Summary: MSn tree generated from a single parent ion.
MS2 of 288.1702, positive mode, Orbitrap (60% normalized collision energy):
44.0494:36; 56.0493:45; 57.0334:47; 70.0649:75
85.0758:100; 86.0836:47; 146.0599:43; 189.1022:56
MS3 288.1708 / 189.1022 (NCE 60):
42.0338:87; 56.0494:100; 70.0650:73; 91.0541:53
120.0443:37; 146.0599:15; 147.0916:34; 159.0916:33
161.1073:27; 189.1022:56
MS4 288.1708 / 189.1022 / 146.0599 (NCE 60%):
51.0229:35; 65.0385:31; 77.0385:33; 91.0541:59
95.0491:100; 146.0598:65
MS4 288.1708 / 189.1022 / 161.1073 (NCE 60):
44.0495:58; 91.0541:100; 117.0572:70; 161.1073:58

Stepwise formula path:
C16H22N3O2+, minus C5H9NO gives C11H13N2O+, minus C2H5N gives C9H8NO+
C16H22N3O2+, minus C5H9NO gives C11H13N2O+, minus CO gives C10H13N2+
1. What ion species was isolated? [M+H]+
2. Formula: C16H21N3O2
3. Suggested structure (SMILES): CCC(=O)N1CCN(CCOc2ccccc2C#N)CC1
